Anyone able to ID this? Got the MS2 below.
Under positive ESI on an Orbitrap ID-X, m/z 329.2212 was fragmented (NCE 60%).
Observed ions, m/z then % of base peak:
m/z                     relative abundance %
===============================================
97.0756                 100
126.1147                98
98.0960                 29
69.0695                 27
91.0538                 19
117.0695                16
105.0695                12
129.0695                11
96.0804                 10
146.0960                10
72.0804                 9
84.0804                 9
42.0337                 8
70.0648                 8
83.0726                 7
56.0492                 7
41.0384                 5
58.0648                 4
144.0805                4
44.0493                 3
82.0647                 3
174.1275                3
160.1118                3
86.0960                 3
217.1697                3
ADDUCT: [M+H]+
FORMULA: C20H28N2O2
SMILES: O=C(OC1CCCC1)N1CCN(C2CC2)CC1Cc1ccccc1
